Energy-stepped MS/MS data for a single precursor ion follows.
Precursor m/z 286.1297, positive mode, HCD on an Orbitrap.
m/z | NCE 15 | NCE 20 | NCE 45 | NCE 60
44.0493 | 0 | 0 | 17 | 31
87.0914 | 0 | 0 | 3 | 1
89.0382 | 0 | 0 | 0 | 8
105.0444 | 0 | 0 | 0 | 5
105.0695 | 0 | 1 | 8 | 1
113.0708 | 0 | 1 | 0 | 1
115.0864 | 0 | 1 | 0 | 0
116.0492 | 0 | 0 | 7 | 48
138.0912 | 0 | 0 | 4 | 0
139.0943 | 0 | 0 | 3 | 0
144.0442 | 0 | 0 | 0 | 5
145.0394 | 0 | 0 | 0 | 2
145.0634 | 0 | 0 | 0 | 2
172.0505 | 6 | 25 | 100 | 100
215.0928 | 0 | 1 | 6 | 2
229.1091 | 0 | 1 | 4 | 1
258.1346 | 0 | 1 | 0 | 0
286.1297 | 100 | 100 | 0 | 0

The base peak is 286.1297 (C14H16N5O2+) when the collision energy is low and 172.0505 (C9H6N3O+) when it is high.
- PRECURSOR_TYPE: [M+H]+
- Formula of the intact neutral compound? C14H15N5O2
- Report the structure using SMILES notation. O=C1CN(C(=O)c2cn[nH]c2-c2ccncc2)CCCN1
- Identity: 4-[3-(pyridin-4-yl)-1H-pyrazole-4-carbonyl]-1,4-diazepan-2-one
